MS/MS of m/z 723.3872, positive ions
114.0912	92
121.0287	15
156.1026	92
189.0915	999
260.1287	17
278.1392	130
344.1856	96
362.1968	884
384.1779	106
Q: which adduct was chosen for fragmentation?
[2M+H]+
Monoisotopic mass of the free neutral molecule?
361.1889
Formula:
C20H27NO5
Which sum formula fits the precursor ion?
C40H55N2O10+
Predicted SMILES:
O=C(O)CCN(C(=O)c1cccc(OC2CCCC2)c1)C1CCOCC1
Which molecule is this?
3-{1-[3-(cyclopentyloxy)phenyl]-N-(oxan-4-yl)formamido}propanoic acid
Which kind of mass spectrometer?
Bruker timsTOF Pro 2
Which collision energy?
40 eV
CCS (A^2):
268.7
